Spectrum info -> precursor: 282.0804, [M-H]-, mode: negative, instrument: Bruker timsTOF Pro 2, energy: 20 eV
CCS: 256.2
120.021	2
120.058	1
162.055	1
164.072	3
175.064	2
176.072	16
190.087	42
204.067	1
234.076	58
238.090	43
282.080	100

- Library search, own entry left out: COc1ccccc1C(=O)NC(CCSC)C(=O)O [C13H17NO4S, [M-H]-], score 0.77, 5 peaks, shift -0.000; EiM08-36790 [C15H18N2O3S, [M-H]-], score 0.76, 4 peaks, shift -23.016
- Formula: C13H17NO4S
- Interpreted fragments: 238.090 C12H16NO2S-, 234.076 C12H12NO4-, 190.087 C11H12NO2-, 176.072 C10H10NO2-
- What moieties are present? carboxylic acid, amide, methoxy, thioether, benzene ring
- Structure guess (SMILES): COc1ccc(C(=O)NC(CCSC)C(=O)O)cc1
- Compound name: 2-[(4-methoxyphenyl)formamido]-4-(methylsulfanyl)butanoic acid
